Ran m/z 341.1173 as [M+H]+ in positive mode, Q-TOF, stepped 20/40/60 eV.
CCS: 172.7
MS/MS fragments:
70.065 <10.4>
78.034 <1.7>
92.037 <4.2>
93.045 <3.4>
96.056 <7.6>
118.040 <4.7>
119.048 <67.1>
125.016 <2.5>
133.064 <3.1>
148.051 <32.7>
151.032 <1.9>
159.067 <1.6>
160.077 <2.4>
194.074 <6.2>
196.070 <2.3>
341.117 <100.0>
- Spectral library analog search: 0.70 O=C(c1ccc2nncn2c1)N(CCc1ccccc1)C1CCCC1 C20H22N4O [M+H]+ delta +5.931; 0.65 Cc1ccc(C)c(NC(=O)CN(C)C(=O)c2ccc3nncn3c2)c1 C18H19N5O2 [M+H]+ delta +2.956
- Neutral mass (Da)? 340.1091
- Candidate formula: C18H17ClN4O
- Formula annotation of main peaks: 194.074 C11H13ClN+; 148.051 C7H6N3O+; 70.065 C4H8N+
- Predicted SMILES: O=C(c1ccc2nncn2c1)N1CCCC1Cc1ccccc1Cl
